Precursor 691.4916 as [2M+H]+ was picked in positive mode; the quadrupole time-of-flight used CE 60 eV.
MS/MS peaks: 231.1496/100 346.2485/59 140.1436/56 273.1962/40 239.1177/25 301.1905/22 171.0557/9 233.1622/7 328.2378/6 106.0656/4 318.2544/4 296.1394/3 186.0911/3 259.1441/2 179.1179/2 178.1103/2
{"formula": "C20H31N3O2", "fragments": "346.2485 C20H32N3O2+; 273.1962 C17H25N2O+; 239.1177 C15H15N2O+; 231.1496 C14H19N2O+; 140.1436 C9H18N+", "smiles": "CN(C)C(=O)Cc1ccc(NC2CCCN(CC(C)(C)C)C2=O)cc1"}
